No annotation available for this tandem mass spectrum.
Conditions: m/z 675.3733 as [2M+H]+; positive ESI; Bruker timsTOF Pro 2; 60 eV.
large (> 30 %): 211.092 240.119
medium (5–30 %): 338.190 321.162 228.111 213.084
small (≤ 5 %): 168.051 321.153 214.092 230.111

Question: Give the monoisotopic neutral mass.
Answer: 337.1824
Question: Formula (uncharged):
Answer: C17H27N3O2S
Question: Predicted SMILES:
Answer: CC(C)(C)c1ncc(C(=O)N2CCNCCC23CCOCC3)s1
